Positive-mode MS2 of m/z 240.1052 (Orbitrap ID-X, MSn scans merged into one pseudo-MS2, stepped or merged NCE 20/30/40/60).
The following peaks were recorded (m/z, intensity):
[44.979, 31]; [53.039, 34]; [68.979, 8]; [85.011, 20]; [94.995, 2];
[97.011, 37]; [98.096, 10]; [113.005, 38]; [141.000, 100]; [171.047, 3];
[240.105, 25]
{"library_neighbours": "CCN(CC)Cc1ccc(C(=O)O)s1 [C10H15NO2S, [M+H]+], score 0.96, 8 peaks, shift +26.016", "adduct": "[M+H]+", "candidate_formulas": "C12H17NO2S (-0.3 ppm), C10H11F2N5 (-1.4 ppm), C7H18ClN5S (+3.3 ppm), C9H15F2NO4 (+4.2 ppm)", "formula": "C12H17NO2S", "fragments": "141.000 C6H5O2S+; 113.005 C5H5OS+; 98.096 C6H12N+; 97.011 C5H5S+; 85.011 C4H5S+; 53.039 C4H5+", "smiles": "CC1CCCN(Cc2ccc(C(=O)O)s2)C1"}
